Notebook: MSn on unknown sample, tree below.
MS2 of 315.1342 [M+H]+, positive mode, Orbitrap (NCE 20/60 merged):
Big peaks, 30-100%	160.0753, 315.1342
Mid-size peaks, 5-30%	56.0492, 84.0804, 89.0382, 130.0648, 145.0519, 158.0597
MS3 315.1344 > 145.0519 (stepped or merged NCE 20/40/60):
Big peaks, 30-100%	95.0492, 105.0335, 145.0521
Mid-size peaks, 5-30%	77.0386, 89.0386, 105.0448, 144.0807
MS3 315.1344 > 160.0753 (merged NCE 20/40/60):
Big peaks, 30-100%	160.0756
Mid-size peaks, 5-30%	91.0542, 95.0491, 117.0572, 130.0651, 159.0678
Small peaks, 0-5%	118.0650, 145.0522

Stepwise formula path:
C17H19N2O4+ -(C8H12NO3)-> C9H7NO+
C17H19N2O4+ -(C7H9NO3)-> C10H10NO+
{"formula": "C17H18N2O4", "smiles": "Cn1c(C(=O)N2CCCC(C(=O)O)C2)cc(=O)c2ccccc21"}
